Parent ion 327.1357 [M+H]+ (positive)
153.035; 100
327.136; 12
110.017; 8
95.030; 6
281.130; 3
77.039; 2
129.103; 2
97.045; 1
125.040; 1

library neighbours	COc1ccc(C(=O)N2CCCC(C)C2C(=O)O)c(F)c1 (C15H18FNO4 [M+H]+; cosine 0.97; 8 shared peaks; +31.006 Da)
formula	C15H19FN2O5
smiles	C(=O)(c1ccc(OC)cc1F)N1CC(O)C(N(C)CC(=O)O)C1
instrument	Bruker timsTOF Pro 2
collision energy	stepped 20/40/60 eV
ccs	172.6
